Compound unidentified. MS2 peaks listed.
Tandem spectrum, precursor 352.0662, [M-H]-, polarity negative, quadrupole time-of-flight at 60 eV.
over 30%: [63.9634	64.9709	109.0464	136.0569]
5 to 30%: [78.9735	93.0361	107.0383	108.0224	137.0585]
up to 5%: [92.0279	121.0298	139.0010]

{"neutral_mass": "353.0733", "precursor_ion": "C16H15FNO5S-", "fragments": "136.0569 C8H7FN-; 109.0464 C7H6F-; 78.9735 HNO2S-; 64.9709 HO2S-; 63.9634 O2S-", "formula": "C16H16FNO5S", "rdbe": "9", "groups": "carboxylic acid, methoxy, sulfonamide, benzene ring, aryl fluoride", "smiles": "COc1ccc(C(=O)O)cc1S(=O)(=O)NCCc1ccc(F)cc1"}
